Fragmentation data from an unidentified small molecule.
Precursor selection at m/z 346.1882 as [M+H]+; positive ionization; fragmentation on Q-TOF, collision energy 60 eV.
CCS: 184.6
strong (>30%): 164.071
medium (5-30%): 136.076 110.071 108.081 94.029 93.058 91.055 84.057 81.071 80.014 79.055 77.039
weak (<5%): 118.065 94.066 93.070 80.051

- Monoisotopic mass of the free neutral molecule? 345.1801
- Identify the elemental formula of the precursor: C17H24N5O3+
- Which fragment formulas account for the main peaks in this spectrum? 164.071 C9H10NO2+; 136.076 C8H10NO+; 108.081 C7H10N+; 93.058 C6H7N+; 84.057 C3H6N3+
- Neutral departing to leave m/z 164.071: C8H14N4O
- Which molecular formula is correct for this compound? C17H23N5O3
- Structure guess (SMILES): C1C(OC)CC(c2nncn2C)N1C(=O)c1noc2c1CCCCC2
